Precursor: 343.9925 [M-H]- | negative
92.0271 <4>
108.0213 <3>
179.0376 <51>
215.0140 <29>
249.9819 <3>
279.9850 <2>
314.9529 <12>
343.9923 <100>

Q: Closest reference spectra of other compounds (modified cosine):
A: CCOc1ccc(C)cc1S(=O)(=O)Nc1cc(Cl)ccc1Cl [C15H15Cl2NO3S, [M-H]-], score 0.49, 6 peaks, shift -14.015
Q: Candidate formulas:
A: C14H13Cl2NO3S (+1.3 ppm), C12H4ClN7O4 (-4.5 ppm), C15H5F2N3O3S (-6.4 ppm), C12H12Cl2F3NOS (+8.4 ppm), C9H9F2NO9S (+9.2 ppm); 120 CHNOPSFCl formulas within 10 ppm
Q: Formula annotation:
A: C14H13Cl2NO3S
Q: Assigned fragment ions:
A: 314.9529 C12H7Cl2NO3S-
Q: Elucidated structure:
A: CCOc1ccc(S(=O)(=O)Nc2cc(Cl)ccc2Cl)cc1
Q: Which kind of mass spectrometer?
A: Bruker timsTOF Pro 2
Q: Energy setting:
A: 20/40/60 eV combined
Q: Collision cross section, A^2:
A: 176.8
